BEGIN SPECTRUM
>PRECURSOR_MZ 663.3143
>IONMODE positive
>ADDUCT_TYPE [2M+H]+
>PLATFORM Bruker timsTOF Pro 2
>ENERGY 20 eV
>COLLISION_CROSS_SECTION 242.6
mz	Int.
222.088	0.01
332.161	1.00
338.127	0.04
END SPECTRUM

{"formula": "C17H21N3O4", "fragments": "332.161 C17H22N3O4+", "smiles": "Cc1oc(C)c(C(=O)N2CCCCC2c2[nH]ncc2C(=O)O)c1C", "name": "5-[1-(2,4,5-trimethylfuran-3-carbonyl)piperidin-2-yl]-1H-pyrazole-4-carboxylic acid"}
